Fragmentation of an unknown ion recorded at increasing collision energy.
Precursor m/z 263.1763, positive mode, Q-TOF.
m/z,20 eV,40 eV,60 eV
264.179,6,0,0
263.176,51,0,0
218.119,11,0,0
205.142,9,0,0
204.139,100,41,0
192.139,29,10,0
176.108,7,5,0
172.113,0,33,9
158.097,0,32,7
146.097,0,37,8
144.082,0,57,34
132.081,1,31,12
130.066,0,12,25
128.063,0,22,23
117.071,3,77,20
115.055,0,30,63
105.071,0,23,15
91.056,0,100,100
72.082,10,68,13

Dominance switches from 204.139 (C13H18NO+) to 91.056 (C7H7+) across the collision energy range.
Adduct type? [M+H]+. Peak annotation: 218.119 C13H16NO2+; 204.139 C13H18NO+; 192.139 C12H18NO+; 172.113 C12H14N+; 158.097 C11H12N+; 146.097 C10H12N+; 144.082 C10H10N+; 132.081 C9H10N+. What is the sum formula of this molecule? C15H22N2O2. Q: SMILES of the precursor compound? CCN1CCOC(CNC(C)=O)C1c1ccccc1.
